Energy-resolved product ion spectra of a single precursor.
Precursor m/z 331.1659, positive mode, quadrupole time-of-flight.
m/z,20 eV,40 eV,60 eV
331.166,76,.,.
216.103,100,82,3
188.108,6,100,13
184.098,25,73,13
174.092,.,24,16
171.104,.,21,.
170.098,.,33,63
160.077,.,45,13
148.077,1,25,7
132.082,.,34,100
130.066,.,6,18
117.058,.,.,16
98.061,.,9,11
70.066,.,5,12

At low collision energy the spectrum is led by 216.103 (C13H14NO2+); at high energy, 132.082 (C9H10N+) takes over.
adduct: [M+H]+
formula: C18H22N2O4
smiles: O=C(O)C1CCN(C(=O)CCCN2C(=O)CCc3ccccc32)C1
